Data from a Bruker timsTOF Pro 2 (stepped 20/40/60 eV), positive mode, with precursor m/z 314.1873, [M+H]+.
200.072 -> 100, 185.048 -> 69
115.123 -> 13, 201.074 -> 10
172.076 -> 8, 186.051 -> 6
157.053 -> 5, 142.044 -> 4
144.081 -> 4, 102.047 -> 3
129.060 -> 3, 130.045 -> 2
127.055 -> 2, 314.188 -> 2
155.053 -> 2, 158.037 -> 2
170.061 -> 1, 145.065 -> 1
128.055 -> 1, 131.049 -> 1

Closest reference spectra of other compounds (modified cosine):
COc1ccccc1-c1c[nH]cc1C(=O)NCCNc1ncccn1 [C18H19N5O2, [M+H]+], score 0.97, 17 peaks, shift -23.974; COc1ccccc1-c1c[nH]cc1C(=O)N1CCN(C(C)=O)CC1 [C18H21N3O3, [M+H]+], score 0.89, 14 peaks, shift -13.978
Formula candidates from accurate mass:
C13H26F3N3S (+0.2 ppm), C18H23N3O2 (+3.2 ppm), C11H28FN5S2 (+9.6 ppm); 26 CHNOPSFCl formulas within 10 ppm
Formula:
C18H23N3O2
MS2 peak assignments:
200.072 C12H10NO2+; 185.048 C11H7NO2+; 172.076 C11H10NO+; 157.053 C10H7NO+; 115.123 C6H15N2+
Proposed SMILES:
C1C(C)N(C(=O)c2c[nH]cc2-c2ccccc2OC)CCN1C
